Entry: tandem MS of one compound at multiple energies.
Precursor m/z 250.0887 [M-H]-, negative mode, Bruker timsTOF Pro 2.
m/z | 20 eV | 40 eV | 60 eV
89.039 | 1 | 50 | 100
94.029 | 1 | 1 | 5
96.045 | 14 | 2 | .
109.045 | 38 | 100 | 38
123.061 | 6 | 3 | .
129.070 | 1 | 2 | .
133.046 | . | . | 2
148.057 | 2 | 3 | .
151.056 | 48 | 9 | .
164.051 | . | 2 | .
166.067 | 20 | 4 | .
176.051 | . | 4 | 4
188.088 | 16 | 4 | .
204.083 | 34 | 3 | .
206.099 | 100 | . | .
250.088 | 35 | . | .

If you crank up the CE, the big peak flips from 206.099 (C12H13FNO-) to 89.039 (C7H5-).
{"formula": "C13H14FNO3", "smiles": "Cc1ccc(C(=O)N(CC(=O)O)C2CC2)cc1F", "name": "2-[N-cyclopropyl-1-(3-fluoro-4-methylphenyl)formamido]acetic acid"}
